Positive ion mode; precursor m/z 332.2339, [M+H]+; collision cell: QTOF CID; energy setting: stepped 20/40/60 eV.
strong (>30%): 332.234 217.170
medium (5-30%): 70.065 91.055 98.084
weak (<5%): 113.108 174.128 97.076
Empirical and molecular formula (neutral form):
C19H29N3O2
Can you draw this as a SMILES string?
O=C(CN1CCN(CCCc2ccccc2)CC1)N1CCOCC1
